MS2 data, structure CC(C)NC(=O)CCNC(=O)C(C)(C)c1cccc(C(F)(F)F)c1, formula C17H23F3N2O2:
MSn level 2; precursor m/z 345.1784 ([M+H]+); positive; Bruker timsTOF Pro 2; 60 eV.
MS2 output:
187.0736 182 C10H10F3+
159.0422 999
109.0458 68
